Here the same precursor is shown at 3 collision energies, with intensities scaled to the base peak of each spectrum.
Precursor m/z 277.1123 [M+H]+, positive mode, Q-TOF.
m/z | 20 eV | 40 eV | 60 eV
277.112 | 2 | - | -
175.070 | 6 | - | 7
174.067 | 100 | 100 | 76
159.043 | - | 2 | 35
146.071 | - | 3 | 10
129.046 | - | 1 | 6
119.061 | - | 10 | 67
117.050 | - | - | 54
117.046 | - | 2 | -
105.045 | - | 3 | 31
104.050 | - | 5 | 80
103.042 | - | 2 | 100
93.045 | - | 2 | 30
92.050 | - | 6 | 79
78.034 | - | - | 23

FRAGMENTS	174.067 C9H8N3O+, 159.043 C8H5N3O+, 146.071 C8H8N3+, 93.045 C5H5N2+, 78.034 C5H4N+
FORMULA	C13H16N4OS
SMILES	Cn1ncc(C(=O)N2CCSCC2)c1-n1cccc1
